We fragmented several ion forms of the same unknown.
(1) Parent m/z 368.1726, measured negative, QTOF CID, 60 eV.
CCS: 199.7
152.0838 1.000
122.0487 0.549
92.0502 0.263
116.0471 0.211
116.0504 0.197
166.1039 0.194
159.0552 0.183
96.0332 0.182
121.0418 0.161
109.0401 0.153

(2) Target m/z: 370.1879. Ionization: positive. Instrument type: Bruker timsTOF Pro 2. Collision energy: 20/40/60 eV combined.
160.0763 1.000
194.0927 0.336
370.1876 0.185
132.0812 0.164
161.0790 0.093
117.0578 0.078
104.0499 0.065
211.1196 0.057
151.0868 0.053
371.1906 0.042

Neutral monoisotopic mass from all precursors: 369.1799 from 368.1726 as [M-H]-; 369.1806 from 370.1879 as [M+H]+.
1. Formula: C19H23N5O3
2. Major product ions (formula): from the [M-H]- precursor, 159.0552 C9H7N2O-; 116.0504 C8H6N-; 109.0401 C5H5N2O-; 92.0502 C6H6N-
3. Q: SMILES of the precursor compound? n1oc(C2CCN(C(=O)NC3CC(=O)N(c4ccccc4)C3)CC2)nc1C
